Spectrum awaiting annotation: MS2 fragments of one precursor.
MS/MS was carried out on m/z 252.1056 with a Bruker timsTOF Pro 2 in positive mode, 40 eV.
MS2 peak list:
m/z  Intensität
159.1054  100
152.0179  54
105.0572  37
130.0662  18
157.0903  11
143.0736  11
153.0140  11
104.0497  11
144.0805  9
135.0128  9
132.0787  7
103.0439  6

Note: [M+H-NH3]+ assumed; M = 252.1056 + 16.0193 = 268.1249 Da.
We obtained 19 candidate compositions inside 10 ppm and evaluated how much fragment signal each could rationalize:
C11H14F2N6 +0.3 ppm, 89%
C13H20N2O2S +1.2 ppm, 94%
C8H15F3N6O -4.0 ppm, 90%
C13H20N2O2S was retained as the molecular formula: +1.2 ppm, RDBE 5, best fragment agreement.
So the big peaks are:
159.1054 C11H13N+, loss of C2H5O2S
157.0903 C11H11N+, loss of C2H7O2S
152.0179 C7H6NOS+, loss of C6H12O
143.0736 C10H9N+, loss of C3H9O2S
130.0662 C9H8N+, loss of C4H10O2S
105.0572 C7H7N+, loss of C6H11O2S
104.0497 C7H6N+, loss of C6H12O2S
Proposed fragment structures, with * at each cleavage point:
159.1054 *c1ccc(N2CCC(*)CC2)cc1
157.0903 *c1ccc(N2CCC(*)CC2)cc1
Record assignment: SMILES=CCS(=O)(=O)c1ccc(N2CCC(N)CC2)cc1; formula=C13H20N2O2S
